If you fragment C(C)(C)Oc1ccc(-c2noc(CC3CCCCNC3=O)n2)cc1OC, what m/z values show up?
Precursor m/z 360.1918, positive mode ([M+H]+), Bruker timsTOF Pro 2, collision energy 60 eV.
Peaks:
<peaks>
69.070 | 4
70.066 | 3
79.055 | 5
80.050 | 2
81.070 | 16
82.065 | 10
83.086 | 18
84.081 | 10
96.081 | 8
98.097 | 33
108.081 | 4
109.065 | 3
126.092 | 100
154.087 | 54
</peaks>
CCS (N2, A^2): 194.0
